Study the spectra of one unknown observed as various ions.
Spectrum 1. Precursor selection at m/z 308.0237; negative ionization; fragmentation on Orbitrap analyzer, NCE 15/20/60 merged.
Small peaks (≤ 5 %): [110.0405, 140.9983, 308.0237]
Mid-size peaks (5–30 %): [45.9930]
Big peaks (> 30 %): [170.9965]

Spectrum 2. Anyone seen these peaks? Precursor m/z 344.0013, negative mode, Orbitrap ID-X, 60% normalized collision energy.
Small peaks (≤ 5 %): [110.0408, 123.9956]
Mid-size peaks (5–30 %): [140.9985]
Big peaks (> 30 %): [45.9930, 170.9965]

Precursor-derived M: 309.0310 from 308.0237 as [M-H]-; 309.0319 from 344.0013 as [M+Cl]-.
So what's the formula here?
C13H9ClFN3O3
Exercise: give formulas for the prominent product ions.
from the [M-H]- precursor, 170.9965 C6H4ClN2O2-; 45.9930 NO2-
Give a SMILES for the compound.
O=C(Nc1ccc(F)cc1)Nc1ccc(Cl)c([N+](=O)[O-])c1
What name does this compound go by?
DTHIB
